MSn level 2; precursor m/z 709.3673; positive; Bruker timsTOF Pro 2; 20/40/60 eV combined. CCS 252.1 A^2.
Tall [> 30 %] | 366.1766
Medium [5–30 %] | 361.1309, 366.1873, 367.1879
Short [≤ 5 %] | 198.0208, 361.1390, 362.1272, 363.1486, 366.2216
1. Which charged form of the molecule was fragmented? [2M+Na]+
2. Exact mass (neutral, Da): 343.1896
3. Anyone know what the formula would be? C19H25N3O3
4. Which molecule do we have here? 1-[3-(ethoxymethyl)-4-methoxybenzoyl]-3-(1H-imidazol-1-yl)piperidine
5. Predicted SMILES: CCOCc1cc(C(=O)N2CCCC(n3ccnc3)C2)ccc1OC
